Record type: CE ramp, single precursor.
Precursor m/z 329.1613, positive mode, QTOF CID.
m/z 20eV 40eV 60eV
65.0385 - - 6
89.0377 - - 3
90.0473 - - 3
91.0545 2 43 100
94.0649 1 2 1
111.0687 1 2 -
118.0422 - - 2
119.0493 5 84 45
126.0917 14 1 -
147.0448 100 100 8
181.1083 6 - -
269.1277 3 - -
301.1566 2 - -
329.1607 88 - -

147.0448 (C9H7O2+) rules the low-energy spectrum, and 91.0545 (C7H7+) rules the high-energy one.
Adduct	[M+H]+
Fragments	147.0448 C9H7O2+; 119.0493 C8H7O+; 91.0545 C7H7+
Formula	C17H20N4O3
Smiles	COC1CN(C(=O)c2ccc3c(c2)COC3)CC1c1cn(C)nn1
